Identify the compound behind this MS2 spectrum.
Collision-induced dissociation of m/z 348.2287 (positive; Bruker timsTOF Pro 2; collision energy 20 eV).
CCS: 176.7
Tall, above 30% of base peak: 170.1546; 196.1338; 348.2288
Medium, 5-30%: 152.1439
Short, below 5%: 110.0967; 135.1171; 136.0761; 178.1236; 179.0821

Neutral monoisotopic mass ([M+H]+): 348.2287 - 1.0073 = 347.2214 Da
For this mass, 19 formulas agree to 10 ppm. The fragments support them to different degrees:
C19H29N3O3 +1.5 ppm, 100%
C16H30FN3O4 -1.8 ppm, 97%
C17H34NO4P -3.2 ppm, 97%
C13H30N7O2P +4.5 ppm, 99%
C12H26FN9O2 +6.0 ppm, 99%
Going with C19H29N3O3 here - most fragments fit it, +1.5 ppm off, RDBE 7.
Fragments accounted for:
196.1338 C11H18NO2+, loss of C8H12N2O
170.1546 C10H20NO+, loss of C9H10N2O2
152.1439 C10H18N+, loss of C9H12N2O3
Fragment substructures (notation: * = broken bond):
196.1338 *C(=O)N1CCC(C2CCCCO2)CC1
170.1546 *N1CCC(C2CCCCO2)CC1
Pretty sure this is COc1ncccc1CCNC(=O)N1CCC(C2CCCCO2)CC1 - formula checks out as C19H29N3O3.
